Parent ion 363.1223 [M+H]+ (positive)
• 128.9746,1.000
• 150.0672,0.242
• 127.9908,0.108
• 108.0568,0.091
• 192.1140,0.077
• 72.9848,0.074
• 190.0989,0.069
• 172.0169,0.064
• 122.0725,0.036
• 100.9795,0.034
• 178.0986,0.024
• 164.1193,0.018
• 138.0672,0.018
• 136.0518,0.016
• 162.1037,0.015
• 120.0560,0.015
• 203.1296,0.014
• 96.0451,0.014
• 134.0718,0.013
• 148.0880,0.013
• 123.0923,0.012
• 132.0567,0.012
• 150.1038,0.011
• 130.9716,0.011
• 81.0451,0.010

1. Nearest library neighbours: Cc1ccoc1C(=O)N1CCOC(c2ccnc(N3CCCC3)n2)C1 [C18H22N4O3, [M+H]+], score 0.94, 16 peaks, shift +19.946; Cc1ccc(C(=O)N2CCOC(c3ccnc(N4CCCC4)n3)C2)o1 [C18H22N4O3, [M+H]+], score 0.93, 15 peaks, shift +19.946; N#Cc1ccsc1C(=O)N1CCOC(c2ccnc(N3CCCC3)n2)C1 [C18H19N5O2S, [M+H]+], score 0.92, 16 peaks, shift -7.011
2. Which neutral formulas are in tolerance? C9H21Cl2FN8O2 (+0.5 ppm), C17H19ClN4O3 (+1.3 ppm), C13H23ClN6S2 (+10.0 ppm); 118 CHNOPSFCl formulas within 10 ppm
3. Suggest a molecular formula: C17H19ClN4O3
4. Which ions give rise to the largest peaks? 192.1140 C10H14N3O+; 172.0169 C7H7ClNO2+; 128.9746 C5H2ClO2+; 127.9908 C5H3ClNO+; 100.9795 C4H2ClO+; 72.9848 C3H2Cl+
5. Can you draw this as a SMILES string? O=C(c1ccc(Cl)o1)N1CCOC(c2ccnc(N3CCCC3)n2)C1
6. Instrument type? Bruker timsTOF Pro 2
7. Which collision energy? 60 eV
8. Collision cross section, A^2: 185.7
